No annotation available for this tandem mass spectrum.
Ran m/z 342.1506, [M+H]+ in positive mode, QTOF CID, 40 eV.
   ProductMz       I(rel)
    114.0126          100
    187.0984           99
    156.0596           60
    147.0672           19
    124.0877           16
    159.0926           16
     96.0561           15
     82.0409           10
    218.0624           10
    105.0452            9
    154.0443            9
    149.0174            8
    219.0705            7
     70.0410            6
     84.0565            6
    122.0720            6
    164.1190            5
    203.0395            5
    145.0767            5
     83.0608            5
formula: C16H19N7S
groups: thioether; pyridine
smiles: C=CCn1c(SCc2ncnn2CCC)nnc1-c1cccnc1
